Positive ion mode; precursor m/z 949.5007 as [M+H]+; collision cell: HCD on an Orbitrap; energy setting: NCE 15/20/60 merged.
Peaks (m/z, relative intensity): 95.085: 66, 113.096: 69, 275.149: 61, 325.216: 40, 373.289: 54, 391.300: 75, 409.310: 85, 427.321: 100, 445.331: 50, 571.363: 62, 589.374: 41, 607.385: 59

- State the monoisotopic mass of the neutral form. 948.4930
- Formula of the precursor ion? C46H77O20+
- MolecularFormula: C46H76O20
- IHD? 9
- What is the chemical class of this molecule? Lipids and lipid-like molecules > Steroids and steroid derivatives > Steroidal glycosides
- Structure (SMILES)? C12(O)CC(OC3OC(CO)C(OC4OC(CO)C(OC5OC(CO)C(O)C(O)C5O)C(O)C4O)C(O)C3O)CC(O)C1(C)C1CCC3(C)C(C(C)C(O)CC(C)=C(C)C)CCC3C1C1OC12
